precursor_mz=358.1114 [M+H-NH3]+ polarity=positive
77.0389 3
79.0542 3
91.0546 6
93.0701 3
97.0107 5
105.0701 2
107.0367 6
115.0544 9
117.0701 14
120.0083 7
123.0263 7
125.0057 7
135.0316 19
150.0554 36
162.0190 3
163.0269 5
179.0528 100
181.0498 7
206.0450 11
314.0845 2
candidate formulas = C10H21F6N4O2P (+0.1 ppm), C19H22N2O4S (+1.7 ppm), C22H19ClN4 (+2.3 ppm), C13H23N6O3PS (+4.5 ppm), C12H14F4N10 (-8.6 ppm); 117 CHNOPSFCl formulas within 10 ppm
formula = C19H22N2O4S
rdbe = 10
smiles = COc1cc(NC(=O)c2cc3c(s2)CCCCC3)c(C(N)=O)cc1OC
instrument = Bruker timsTOF Pro 2
collision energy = 60 eV
ccs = 188.6
